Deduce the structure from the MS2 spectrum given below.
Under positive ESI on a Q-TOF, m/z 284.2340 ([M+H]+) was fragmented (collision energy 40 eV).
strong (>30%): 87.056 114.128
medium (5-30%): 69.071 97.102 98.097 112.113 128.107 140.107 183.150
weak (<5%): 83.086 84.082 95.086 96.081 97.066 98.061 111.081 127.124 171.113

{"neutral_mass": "283.2260", "precursor_ion": "C15H30N3O2+", "fragments": "140.107 C8H14NO+, 114.128 C7H16N+, 87.056 C3H7N2O+", "diagnostic_ions": "84.082 = tetrahydropyridinium (piperidine type)", "formula": "C15H29N3O2", "rdbe": "3", "groups": "amide, urea, piperidine", "smiles": "CC1CCN(C(=O)NCCNC(=O)C(C)(C)C)CC1C", "name": "N-{2-[(3,4-dimethylpiperidine-1-carbonyl)amino]ethyl}-2,2-dimethylpropanamide"}
